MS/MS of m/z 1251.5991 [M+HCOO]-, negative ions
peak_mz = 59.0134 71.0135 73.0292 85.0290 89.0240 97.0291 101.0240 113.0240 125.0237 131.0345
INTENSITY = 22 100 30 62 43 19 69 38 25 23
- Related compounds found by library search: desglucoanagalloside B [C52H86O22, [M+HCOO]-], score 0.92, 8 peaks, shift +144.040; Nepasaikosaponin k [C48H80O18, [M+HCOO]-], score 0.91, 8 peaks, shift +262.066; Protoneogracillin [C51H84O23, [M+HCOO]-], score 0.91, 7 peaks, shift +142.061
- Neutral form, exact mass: 1206.6033
- So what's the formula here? C58H94O26
- Assign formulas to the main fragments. 131.0345 C5H7O4-, 125.0237 C6H5O3-, 113.0240 C5H5O3-, 101.0240 C4H5O3-, 89.0240 C3H5O3-, 85.0290 C4H5O2-, 73.0292 C3H5O2-, 71.0135 C3H3O2-
- NP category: Terpenoids; Triterpenoids; Oleanane triterpenoids
- Anyone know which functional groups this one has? alcohol; glycoside; steroid-type tetracycle
- Which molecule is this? Jujuboside A
- Give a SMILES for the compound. CC(C)=CC1CC(C)(O)C2C3CCC4C5(C)CCC(OC6OCC(O)C(OC7OC(COC8OC(CO)C(O)C(O)C8O)C(O)C(O)C7OC7OCC(O)C(O)C7O)C6OC6OC(C)C(O)C(O)C6O)C(C)(C)C5CCC4(C)C34COC2(C4)O1
- Organisms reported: Ziziphus jujuba, Ziziphus spina-christi, Ziziphus lotus
- Instrument: Orbitrap ID-X
- Collision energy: NCE 60%
